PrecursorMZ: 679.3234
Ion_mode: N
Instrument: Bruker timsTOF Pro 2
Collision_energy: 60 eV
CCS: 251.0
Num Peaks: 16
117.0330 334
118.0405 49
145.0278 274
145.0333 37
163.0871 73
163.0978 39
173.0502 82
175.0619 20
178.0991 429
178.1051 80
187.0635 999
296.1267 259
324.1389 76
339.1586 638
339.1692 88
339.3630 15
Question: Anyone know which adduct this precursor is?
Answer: [2M-H]-
Question: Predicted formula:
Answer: C17H20N6O2
Question: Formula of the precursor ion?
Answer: C34H39N12O4-
Question: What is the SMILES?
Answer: COc1c(C2CCCN2C(=O)c2ccc3[nH]nnc3c2)c(C)nn1C
